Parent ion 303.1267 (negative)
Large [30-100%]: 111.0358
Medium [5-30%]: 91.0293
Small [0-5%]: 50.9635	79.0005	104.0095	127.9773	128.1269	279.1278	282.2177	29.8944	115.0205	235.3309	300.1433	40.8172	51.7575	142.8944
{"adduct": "[M-H]-", "candidate_formulas": "C8H17FN10S (-0.9 ppm), C15H17FN4O2 (+1.4 ppm), C9H22ClFN4O4 (+8.6 ppm); 35 CHNOPSFCl formulas within 10 ppm", "formula": "C15H17FN4O2", "precursor_ion": "C15H16FN4O2-", "fragments": "111.0358 C5H4FN2-; 91.0293 C5H3N2-", "groups": "urea; pyridine; aryl fluoride", "smiles": "CC(C)Oc1ccc(CNC(=O)Nc2ccncc2F)cn1", "instrument": "Bruker timsTOF Pro 2", "collision_energy": "40 eV", "ccs": "190.1"}
